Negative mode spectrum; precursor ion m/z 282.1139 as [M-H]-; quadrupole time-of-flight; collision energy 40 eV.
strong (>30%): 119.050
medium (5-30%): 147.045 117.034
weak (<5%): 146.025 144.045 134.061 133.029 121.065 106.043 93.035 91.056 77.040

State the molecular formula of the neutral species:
C17H17NO3
Connectivity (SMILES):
O=C(NCc1ccccc1CO)C1COc2ccccc21
Substance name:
N-{[2-(hydroxymethyl)phenyl]methyl}-2,3-dihydro-1-benzofuran-3-carboxamide
